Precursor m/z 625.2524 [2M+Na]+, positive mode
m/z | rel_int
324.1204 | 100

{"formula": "C17H19NO4", "instrument": "Bruker timsTOF Pro 2", "collision_energy": "stepped 20/40/60 eV", "ccs": "242.1"}
